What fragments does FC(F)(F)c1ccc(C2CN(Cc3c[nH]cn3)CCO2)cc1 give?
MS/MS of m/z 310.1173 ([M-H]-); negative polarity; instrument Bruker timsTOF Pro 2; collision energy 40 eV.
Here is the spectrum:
**dominant (> 30 %)** 145.0268, 187.0379
**intermediate (5–30 %)** 155.0308, 160.0558, 165.0400, 175.0380, 180.0626, 200.0698
**minor (≤ 5 %)** 81.0461, 153.0516, 159.0423, 174.0293, 230.0804
Collision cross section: 171.9
